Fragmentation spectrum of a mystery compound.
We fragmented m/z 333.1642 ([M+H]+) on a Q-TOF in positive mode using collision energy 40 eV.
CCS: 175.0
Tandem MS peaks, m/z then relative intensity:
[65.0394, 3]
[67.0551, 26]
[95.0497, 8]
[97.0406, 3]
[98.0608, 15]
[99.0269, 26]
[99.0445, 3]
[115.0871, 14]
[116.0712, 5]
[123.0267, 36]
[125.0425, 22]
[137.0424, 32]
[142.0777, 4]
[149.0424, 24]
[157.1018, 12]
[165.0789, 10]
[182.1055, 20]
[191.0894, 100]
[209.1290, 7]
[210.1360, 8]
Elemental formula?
C18H24N2O2S
Candidate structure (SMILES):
c1(C)ccc(SC2(C(=O)NC3CCC(=O)NC3)CCCC2)cc1
